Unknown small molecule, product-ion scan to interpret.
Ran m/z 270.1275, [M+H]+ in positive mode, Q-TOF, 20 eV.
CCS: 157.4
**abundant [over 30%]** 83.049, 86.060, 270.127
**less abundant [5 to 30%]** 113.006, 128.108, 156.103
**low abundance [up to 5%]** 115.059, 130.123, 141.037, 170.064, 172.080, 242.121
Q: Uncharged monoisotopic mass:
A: 269.1198
Q: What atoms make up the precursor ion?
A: C12H20N3O2S+
Q: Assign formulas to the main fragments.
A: 156.103 C8H14NO2+; 128.108 C7H14NO+; 86.060 C4H8NO+; 83.049 C5H7O+
Q: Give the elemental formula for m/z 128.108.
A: C7H14NO+
Q: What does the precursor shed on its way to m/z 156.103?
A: C4H6N2S
Q: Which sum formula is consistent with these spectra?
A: C12H19N3O2S
Q: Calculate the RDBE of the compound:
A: 5
Q: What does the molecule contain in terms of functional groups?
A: amide
Q: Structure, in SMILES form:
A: CCc1nnsc1C(=O)N(CC)CC1CCOC1
Q: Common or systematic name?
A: N,4-diethyl-N-[(oxolan-3-yl)methyl]-1,2,3-thiadiazole-5-carboxamide
